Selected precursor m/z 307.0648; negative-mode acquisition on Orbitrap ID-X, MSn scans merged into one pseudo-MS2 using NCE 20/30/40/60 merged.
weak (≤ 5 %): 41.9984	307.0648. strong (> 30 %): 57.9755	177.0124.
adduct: [M-H]-
neutral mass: 308.0732
formula: C16H12N4OS
fragments: 177.0124 C8H5N2OS-
rdbe: 13
groups: thioether; benzene ring; imidazole; pyrimidine
smiles: O=c1nc(SCc2nc3ccccc3[nH]2)[nH]c2ccccc12
